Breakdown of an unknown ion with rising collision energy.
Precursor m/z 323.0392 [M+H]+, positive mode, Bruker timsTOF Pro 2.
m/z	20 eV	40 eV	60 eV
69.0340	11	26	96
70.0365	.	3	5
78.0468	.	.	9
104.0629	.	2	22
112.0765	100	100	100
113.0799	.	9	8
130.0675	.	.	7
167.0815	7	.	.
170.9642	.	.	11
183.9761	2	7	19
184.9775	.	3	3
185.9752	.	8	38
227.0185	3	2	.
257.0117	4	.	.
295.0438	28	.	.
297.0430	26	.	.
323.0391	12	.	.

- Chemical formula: C14H15BrN2O2
- Annotated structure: O=C(C1CC1)N1CCNC(=O)C1c1ccccc1Br
